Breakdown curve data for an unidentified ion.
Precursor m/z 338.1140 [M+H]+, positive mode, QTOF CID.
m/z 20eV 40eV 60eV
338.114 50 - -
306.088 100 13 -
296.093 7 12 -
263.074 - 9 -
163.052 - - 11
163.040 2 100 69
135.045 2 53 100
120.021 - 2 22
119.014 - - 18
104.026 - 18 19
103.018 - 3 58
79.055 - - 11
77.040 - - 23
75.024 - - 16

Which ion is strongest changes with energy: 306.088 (C17H12N3O3+) at the low end, 135.045 (C8H7O2+) at the high end.
Identify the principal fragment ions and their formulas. 306.088 C17H12N3O3+, 163.040 C9H7O3+, 135.045 C8H7O2+, 119.014 C7H3O2+, 103.018 C7H3O+, 79.055 C6H7+, 77.040 C6H5+, 75.024 C6H3+. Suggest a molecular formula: C18H15N3O4. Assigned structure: n1ncoc1-c1ccc(NC(=O)c2ccc(C(=O)OC)cc2)c(C)c1. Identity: methyl 4-{[2-methyl-4-(1,3,4-oxadiazol-2-yl)phenyl]carbamoyl}benzoate.
